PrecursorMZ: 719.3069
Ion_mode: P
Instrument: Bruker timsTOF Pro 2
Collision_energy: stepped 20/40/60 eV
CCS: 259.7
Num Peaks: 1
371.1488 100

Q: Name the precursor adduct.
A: [2M+Na]+
Q: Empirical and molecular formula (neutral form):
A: C20H20N4O2
Q: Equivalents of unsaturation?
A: 13
